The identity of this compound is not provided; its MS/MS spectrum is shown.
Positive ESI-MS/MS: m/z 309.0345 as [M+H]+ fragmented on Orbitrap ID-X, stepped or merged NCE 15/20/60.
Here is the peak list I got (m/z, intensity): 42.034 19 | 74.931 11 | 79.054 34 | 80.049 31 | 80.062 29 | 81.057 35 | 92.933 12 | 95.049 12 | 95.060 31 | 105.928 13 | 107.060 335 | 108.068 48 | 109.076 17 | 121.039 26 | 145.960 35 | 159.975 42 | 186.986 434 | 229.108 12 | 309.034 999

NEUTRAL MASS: 308.0273
PRECURSOR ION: C12H14BrN4O+
FRAGMENTS: 186.986 C6H8BrN2+; 108.068 C6H8N2+; 107.060 C6H7N2+; 95.060 C5H7N2+; 80.049 C5H6N+
FORMULA: C12H13BrN4O
RDBE: 8
GROUPS: amide; pyridine; pyrazole; aryl bromide
SMILES: c1(Br)c(C)nn(CC(=O)Nc2cccnc2)c1C
